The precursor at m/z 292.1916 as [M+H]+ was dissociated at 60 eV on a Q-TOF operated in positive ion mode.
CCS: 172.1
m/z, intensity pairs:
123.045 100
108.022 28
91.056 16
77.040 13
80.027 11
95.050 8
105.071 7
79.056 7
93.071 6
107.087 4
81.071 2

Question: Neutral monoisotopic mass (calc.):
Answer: 291.1834
Question: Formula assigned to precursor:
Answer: C17H26NO3+
Question: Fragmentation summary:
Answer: 123.045 C7H7O2+; 108.022 C6H4O2+; 91.056 C7H7+
Question: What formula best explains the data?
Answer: C17H25NO3
Question: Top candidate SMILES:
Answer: CCc1occc1C(=O)N1CCC2(CCC(O)CC2)CC1
